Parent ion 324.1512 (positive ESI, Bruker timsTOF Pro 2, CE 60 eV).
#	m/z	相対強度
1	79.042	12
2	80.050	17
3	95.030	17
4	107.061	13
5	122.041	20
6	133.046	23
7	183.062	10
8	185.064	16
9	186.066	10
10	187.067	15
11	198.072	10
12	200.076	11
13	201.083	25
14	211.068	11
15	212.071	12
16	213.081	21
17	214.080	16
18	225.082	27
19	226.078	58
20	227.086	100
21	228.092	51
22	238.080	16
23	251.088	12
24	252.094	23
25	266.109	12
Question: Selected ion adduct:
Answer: [M+H]+
Question: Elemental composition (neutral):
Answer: C19H18FN3O
Question: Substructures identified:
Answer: amide; benzene ring; aryl fluoride; alkyne
Question: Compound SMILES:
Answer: CC(C)C#CC(=O)N1CCc2nnc(-c3ccc(F)cc3)cc2C1
